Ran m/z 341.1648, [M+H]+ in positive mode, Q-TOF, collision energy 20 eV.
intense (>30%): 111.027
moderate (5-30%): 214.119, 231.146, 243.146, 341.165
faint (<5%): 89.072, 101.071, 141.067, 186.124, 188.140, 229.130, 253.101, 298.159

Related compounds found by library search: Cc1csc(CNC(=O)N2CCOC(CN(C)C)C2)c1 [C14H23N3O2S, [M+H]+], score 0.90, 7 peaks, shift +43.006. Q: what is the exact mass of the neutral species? 340.1569. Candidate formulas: C16H30Cl2O3 (+1.0 ppm), C15H24N4O3S (+1.8 ppm), C11H23F2N6O2P (-3.8 ppm), C11H24N4O8 (-5.6 ppm), C16H25N2O4P (+6.8 ppm); 46 CHNOPSFCl formulas within 10 ppm. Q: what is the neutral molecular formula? C15H24N4O3S. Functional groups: amide; tertiary amine; urea; morpholine; thiophene. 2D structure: Cc1ccsc1CNC(=O)N1CCOC(CN(C)CC(N)=O)C1. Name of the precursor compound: 2-{[(carbamoylmethyl)(methyl)amino]methyl}-N-[(3-methylthiophen-2-yl)methyl]morpholine-4-carboxamide.
